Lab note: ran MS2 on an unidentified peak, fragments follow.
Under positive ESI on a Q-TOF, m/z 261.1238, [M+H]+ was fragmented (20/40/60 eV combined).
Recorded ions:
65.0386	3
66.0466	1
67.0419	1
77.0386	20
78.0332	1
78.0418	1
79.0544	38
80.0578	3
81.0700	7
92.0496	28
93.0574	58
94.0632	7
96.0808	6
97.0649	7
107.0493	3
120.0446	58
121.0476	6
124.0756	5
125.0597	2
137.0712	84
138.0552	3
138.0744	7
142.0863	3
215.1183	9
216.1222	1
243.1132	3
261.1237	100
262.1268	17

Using [M+H]+, the arithmetic 261.1238 - 1.0073 gives 260.1165 Da for M.
Candidates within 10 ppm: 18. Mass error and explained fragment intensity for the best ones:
C14H16N2O3 +1.7 ppm, 89%
C8H17N6O2P +5.6 ppm, 85%
C7H13FN8O2 +7.6 ppm, 85%
Selected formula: C14H16N2O3 (error +1.7 ppm, RDBE 8).
Peak-by-peak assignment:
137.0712 C7H9N2O+, loss of C7H8O2
120.0446 C7H6NO+, loss of C7H11NO2
93.0574 C6H7N+, loss of C8H10NO3
92.0496 C6H6N+, loss of C8H11NO3
79.0544 C6H7+, loss of C8H10N2O3
Assigned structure O=C(Cc1cccnc1)NC1CC(C(=O)O)C2CC12; molecular formula C14H16N2O3.
A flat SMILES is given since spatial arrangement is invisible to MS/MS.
